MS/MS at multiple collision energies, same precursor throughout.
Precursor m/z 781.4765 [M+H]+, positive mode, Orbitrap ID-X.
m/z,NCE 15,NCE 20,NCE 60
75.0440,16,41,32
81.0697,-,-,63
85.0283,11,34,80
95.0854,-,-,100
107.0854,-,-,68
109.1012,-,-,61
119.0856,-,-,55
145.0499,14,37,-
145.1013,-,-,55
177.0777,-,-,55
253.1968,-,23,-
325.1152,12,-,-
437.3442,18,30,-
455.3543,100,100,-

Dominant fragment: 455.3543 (C30H47O3+) at low energy, 95.0854 (C7H11+) at high energy.
- Peak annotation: 455.3543 C30H47O3+; 437.3442 C30H45O2+; 325.1152 C12H21O10+; 253.1968 C19H25+; 145.1013 C11H13+; 145.0499 C6H9O4+; 119.0856 C9H11+; 109.1012 C8H13+
- What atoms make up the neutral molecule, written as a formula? C42H68O13
- Proposed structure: CC1OC(OC2CCC3(C)C(CCC4(C)C3C=CC35OCC6(CCC(C)(C)CC63)C(O)CC45C)C2(C)CO)C(O)C(OC2OC(CO)C(O)C(O)C2O)C1O
- Known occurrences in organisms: Bupleurum falcatum, Bupleurum chinense and 15 more
